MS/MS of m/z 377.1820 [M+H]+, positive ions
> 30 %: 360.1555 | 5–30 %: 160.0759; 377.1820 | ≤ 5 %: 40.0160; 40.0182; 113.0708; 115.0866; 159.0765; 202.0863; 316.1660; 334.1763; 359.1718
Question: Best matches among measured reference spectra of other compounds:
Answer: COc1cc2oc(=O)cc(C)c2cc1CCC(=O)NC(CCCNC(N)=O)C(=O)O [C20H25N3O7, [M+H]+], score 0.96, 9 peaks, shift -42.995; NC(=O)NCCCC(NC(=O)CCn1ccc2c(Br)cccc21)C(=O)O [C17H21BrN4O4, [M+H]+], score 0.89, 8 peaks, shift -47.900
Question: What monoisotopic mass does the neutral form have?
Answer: 376.1747
Question: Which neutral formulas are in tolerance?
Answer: C18H24N4O5 (+0.1 ppm), C14H31F2N2O3PS (-3.7 ppm), C17H28O9 (+3.7 ppm); 43 CHNOPSFCl formulas within 5 ppm
Question: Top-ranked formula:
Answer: C18H24N4O5
Question: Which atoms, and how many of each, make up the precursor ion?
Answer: C18H25N4O5+
Question: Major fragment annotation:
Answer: 360.1555 C18H22N3O5+; 316.1660 C17H22N3O3+; 202.0863 C12H12NO2+; 160.0759 C10H10NO+
Question: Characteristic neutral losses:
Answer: H3N (ammonia) to 360.1555
Question: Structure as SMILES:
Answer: COc1cccc2ccn(CCC(=O)NC(CCCNC(N)=O)C(=O)O)c12
Question: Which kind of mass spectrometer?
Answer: Orbitrap ID-X
Question: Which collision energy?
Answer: NCE 15%
